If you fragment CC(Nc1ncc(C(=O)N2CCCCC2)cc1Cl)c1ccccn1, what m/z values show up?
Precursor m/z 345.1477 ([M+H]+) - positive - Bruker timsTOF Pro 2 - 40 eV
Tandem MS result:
{78.0347, 82} <C5H4N+>
{84.0817, 33} <C5H10N+>
{106.0658, 999} <C7H8N+>
{127.0069, 20} <C5H4ClN2+>
{155.0012, 459} <C6H4ClN2O+>
{157.0168, 44} <C6H6ClN2O+>
{240.0906, 143} <C11H15ClN3O+>
